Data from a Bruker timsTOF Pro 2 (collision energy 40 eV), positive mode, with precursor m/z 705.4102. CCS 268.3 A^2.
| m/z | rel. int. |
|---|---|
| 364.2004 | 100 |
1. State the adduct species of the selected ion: [2M+Na]+
2. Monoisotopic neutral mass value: 341.2103
3. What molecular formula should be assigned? C20H27N3O2
4. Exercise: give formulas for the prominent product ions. 364.2004 C20H27N3NaO2+
